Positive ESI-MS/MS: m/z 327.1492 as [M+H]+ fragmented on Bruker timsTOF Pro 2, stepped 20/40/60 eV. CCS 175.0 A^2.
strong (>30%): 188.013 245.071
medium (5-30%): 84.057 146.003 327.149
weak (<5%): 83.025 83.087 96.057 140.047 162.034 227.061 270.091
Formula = C14H22N4O3S
Smiles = Cc1nnc(S(=O)(=O)CC(=O)NC2CC2)n1C1CCCCC1
Name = 2-[(4-cyclohexyl-5-methyl-4H-1,2,4-triazol-3-yl)sulfonyl]-N-cyclopropylacetamide
